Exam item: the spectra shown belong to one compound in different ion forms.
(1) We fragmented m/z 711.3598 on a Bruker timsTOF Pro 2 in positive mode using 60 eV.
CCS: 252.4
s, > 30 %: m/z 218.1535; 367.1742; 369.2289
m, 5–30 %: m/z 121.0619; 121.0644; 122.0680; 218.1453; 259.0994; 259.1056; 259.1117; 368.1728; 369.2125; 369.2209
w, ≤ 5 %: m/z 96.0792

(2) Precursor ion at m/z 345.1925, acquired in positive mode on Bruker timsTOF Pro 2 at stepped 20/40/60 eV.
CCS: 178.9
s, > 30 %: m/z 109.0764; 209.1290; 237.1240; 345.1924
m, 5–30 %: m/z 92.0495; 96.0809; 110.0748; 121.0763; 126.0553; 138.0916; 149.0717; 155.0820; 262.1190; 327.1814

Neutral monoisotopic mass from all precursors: 344.1853 from 711.3598 as [2M+Na]+; 344.1852 from 345.1925 as [M+H]+.
formula	C18H24N4O3
fragments	from the [2M+Na]+ precursor, 367.1742 C18H24N4NaO3+, 259.1056 C12H16N2NaO3+, 121.0644 C8H9O+, 121.0619 C6H10NaO+, 96.0792 C4H11NNa+
smiles	Cc1ccnc(NC(=O)CN(C)C(=O)C2CC(=O)N(CC3CC3)C2)c1
